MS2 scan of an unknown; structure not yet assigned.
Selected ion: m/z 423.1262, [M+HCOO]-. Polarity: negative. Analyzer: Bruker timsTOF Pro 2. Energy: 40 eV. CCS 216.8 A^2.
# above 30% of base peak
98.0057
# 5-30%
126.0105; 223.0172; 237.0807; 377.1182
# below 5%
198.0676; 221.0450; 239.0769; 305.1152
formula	C18H23ClN4OS
smiles	Cc1cnc(C(C)(C)NC(=O)NC2CCN(c3cccc(Cl)c3)C2)s1
name	1-[1-(3-chlorophenyl)pyrrolidin-3-yl]-3-[2-(5-methyl-1,3-thiazol-2-yl)propan-2-yl]urea
